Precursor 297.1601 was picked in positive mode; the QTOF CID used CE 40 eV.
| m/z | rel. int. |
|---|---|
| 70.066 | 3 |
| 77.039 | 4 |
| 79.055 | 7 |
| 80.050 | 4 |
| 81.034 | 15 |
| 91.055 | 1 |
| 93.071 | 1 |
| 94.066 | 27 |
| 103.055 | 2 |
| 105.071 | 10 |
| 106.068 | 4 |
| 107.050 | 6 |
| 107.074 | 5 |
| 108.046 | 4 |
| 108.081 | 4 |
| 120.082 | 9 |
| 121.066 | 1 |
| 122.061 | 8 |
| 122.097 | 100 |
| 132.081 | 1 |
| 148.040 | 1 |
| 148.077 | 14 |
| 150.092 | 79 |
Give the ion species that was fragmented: [M+H-CH3OH]+. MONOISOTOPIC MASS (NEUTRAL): 328.1787. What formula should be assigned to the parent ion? C18H21N2O2+. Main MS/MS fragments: 150.092 C9H12NO+, 148.077 C9H10NO+, 122.097 C8H12N+, 94.066 C6H8N+, 81.034 C5H5O+. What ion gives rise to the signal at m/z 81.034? C5H5O+. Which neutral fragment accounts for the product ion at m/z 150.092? C9H9NO. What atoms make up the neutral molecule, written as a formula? C19H24N2O3. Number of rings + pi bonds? 9. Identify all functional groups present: methoxy, urea, benzene ring, pyrrolidine, furan. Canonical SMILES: COCc1ccc(C2CCCN2C(=O)NCCc2ccccc2)o1.
